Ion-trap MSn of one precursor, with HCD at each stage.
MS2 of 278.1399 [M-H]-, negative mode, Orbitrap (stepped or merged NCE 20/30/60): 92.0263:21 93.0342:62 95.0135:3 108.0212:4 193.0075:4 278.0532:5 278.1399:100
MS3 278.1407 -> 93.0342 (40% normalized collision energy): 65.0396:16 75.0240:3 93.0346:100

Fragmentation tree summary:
C15H20NO4- -(C9H15NO3)-> C6H5O-
Formula: C15H21NO4
Smiles: CCC1COCCN1CCOc1cccc(C(=O)O)c1
